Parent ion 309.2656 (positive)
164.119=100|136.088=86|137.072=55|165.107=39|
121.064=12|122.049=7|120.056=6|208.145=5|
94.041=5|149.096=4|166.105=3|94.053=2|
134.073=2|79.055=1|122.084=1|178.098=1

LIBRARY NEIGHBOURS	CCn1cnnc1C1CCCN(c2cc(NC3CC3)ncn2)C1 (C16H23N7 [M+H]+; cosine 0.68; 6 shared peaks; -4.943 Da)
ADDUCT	[M+H]+
FORMULA	C17H32N4O
FRAGMENTS	208.145 C11H18N3O+, 164.119 C9H14N3+, 137.072 C7H9N2O+, 136.088 C7H10N3+, 122.049 C6H6N2O+, 120.056 C6H6N3+
GROUPS	amide, tertiary amine, pyrazole
NAME	N-{2-[bis(propan-2-yl)amino]ethyl}-1-ethyl-3-(propan-2-yl)-1H-pyrazole-5-carboxamide
SMILES	CCn1nc(C(C)C)cc1C(=O)NCCN(C(C)C)C(C)C
INSTRUMENT	Bruker timsTOF Pro 2
COLLISION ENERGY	60 eV
CCS	181.5
